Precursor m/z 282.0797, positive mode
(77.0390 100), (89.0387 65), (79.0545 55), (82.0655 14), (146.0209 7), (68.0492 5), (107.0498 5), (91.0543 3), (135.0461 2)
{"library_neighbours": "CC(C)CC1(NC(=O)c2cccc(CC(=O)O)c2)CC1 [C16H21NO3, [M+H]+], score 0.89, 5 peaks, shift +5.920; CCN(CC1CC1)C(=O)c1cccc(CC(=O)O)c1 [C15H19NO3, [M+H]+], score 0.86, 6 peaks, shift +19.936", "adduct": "[M+H-CH3OH]+", "formula": "C14H19NO5S", "fragments": "107.0498 C7H7O+; 89.0387 C7H5+; 82.0655 C5H8N+; 79.0545 C6H7+; 77.0390 C6H5+; 68.0492 C4H6N+", "diagnostic_ions": "91.0543 = benzyl/tropylium, 77.0390 = phenyl", "smiles": "COC1CCN(S(=O)(=O)c2ccc(CC(=O)O)cc2)CC1", "instrument": "Bruker timsTOF Pro 2", "collision_energy": "60 eV", "ccs": "160.5"}
